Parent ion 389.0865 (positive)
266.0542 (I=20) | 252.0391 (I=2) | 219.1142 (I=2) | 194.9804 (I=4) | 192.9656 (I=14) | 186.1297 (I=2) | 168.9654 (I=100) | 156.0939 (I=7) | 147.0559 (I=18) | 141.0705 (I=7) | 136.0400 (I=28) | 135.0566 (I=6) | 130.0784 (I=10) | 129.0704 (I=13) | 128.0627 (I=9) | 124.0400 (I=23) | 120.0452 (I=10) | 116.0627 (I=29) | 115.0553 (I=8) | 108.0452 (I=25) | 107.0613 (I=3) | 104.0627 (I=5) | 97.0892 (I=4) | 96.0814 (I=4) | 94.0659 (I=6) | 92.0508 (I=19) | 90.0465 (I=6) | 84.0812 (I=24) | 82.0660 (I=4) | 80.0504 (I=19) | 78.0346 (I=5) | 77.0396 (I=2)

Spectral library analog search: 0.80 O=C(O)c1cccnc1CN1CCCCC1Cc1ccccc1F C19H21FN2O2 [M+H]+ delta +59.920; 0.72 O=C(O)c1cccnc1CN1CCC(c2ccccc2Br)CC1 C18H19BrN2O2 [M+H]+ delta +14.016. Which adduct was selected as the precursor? [M+H]+. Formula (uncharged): C19H21BrN2O2. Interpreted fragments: 266.0542 C13H17BrN+; 168.9654 C7H6Br+; 136.0400 C7H6NO2+; 124.0400 C6H6NO2+; 116.0627 C9H8+; 108.0452 C6H6NO+; 92.0508 C6H6N+; 84.0812 C5H10N+. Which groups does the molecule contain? carboxylic acid, tertiary amine, benzene ring, pyridine, piperidine, aryl bromide. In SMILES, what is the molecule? O=C(O)c1cccnc1CN1CCCCC1Cc1cccc(Br)c1. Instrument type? Bruker timsTOF Pro 2. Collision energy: 60 eV. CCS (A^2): 175.9.
